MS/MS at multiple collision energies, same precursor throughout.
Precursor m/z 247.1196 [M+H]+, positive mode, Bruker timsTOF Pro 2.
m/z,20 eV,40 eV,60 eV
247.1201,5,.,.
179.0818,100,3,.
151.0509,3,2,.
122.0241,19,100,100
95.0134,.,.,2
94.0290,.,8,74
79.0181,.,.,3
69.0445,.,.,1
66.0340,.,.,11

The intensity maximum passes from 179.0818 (C9H11N2O2+) at low energy to 122.0241 (C6H4NO2+) at high energy.
Assigned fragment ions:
179.0818 C9H11N2O2+; 122.0241 C6H4NO2+; 94.0290 C5H4NO+; 66.0340 C4H4N+
Which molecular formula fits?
C12H14N4O2
Proposed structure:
c1cc(C(=O)NCCCn2ccnc2)cnc1O
